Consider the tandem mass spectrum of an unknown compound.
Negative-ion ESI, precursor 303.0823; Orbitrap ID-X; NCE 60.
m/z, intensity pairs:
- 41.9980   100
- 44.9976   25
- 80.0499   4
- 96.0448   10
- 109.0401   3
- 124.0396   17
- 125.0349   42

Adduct [M+HCOO]- -> M = 303.0823 - 44.9982 = 258.0841 Da
Even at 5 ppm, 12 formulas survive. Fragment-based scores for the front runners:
C9H9F3N6 +0.1 ppm, 100%
C11H15FN2O2S +1.0 ppm, 100%
C8H16F2N2O3S -3.4 ppm, 69%
C10H14N2O6 -4.2 ppm, 100%
C6H10F4N6O -4.4 ppm, 100%
The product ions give C10H14N2O6 and C9H9F3N6 the same support; formula: C10H14N2O6 (-4.2 ppm, RDBE 5).
Interpreting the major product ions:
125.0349 C5H5N2O2-, loss of C6H10O6
124.0396 C6H6NO2-, loss of C5H9NO6
109.0401 C5H5N2O-, loss of C6H10O7
41.9980 CNO-, loss of C10H15NO7; cyanate
Substructure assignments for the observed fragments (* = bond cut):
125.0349 *n1cc(C)c(=O)[nH]c1=O
Pretty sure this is 5-Methyluridine, C10H14N2O6, SMILES OC1C(O)C(CO)OC1n1cc(C)c(=O)[nH]c1=O.
Pathway, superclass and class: Carbohydrates / Nucleosides / Pyrimidine nucleos(t)ides
Organism(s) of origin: Ctenodiscus crispatus
